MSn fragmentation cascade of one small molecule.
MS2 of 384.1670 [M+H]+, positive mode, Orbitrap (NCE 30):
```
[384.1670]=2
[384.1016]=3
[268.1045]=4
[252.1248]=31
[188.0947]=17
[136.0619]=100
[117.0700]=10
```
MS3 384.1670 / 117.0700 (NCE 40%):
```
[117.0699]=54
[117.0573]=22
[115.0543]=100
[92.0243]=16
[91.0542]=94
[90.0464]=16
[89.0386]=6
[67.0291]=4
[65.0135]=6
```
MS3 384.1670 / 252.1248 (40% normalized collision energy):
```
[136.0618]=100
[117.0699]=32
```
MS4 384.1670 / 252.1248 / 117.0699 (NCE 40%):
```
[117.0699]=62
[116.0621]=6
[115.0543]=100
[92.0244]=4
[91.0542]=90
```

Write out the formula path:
C19H22N5O4+, minus C10H13N5O4 gives C9H9+
C19H22N5O4+, minus C5H8O4 gives C14H14N5+, minus C5H5N5 gives C9H9+
What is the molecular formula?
C19H21N5O4
Which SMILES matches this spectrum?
OCC1OC(n2cnc3c(NC4CCc5ccccc54)ncnc32)C(O)C1O
